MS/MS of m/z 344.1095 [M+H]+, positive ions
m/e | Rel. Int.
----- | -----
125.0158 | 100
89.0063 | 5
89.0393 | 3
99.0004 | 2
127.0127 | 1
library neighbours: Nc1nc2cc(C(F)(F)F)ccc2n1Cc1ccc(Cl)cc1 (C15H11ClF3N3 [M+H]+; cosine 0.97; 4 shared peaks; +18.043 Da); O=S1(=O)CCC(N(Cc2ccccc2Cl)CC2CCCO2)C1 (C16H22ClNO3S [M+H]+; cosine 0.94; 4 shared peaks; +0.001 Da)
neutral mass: 343.1009
formula: C16H22ClNO3S
fragments: 125.0158 C7H6Cl+; 89.0393 C7H5+; 89.0063 C3H5OS+
rdbe: 6
smiles: CCN(Cc1cccc(Cl)c1)C(=O)C(C)(C)S(=O)(=O)C1CC1
instrument: Bruker timsTOF Pro 2
collision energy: 40 eV
